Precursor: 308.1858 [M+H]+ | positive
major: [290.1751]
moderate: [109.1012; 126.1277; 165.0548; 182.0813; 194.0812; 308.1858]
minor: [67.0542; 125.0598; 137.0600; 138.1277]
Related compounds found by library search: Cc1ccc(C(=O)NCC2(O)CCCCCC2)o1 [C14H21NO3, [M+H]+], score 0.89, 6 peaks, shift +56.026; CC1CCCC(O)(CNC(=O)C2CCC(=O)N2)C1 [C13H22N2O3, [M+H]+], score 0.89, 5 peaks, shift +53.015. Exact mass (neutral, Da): 307.1784. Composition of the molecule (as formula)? C17H25NO4. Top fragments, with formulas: 290.1751 C17H24NO3+, 194.0812 C10H12NO3+, 182.0813 C9H12NO3+, 165.0548 C9H9O3+, 109.1012 C8H13+. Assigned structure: COc1cccc(OCC(=O)NCC(O)C2CCCCC2)c1. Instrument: Orbitrap ID-X. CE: NCE 15.
